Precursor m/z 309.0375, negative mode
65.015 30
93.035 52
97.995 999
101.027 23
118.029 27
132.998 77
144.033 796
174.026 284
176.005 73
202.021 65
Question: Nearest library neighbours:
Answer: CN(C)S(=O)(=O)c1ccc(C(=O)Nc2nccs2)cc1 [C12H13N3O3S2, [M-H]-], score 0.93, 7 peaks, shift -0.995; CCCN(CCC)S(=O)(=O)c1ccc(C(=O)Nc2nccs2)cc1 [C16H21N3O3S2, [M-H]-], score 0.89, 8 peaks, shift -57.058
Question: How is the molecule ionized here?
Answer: [M-H]-
Question: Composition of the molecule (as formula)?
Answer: C13H14N2O3S2
Question: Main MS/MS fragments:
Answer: 202.021 C10H6N2OS-; 97.995 C3H2N2S-
Question: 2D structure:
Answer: C(=O)(Nc1nccs1)c1ccc(S(=O)(=O)C(C)C)cc1
Question: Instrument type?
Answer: Bruker timsTOF Pro 2
Question: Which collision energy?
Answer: 60 eV
Question: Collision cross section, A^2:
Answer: 172.0
